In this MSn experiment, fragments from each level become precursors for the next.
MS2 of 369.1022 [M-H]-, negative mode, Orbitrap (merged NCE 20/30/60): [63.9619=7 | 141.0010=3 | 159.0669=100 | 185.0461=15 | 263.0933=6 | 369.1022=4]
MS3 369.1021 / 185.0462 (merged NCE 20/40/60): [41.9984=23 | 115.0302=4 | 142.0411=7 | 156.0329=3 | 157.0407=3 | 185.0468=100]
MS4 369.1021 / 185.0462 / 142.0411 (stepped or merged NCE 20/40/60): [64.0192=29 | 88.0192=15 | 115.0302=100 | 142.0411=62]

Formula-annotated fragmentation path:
C18H17N4O3S-, minus C9H12O2S gives C9H5N4O-, minus CHNO gives C8H4N3-
formula	C18H18N4O3S
smiles	c1(S(=O)(=O)C(C)C)ccccc1C(=O)Nc1cccc(-c2ncn[nH]2)c1
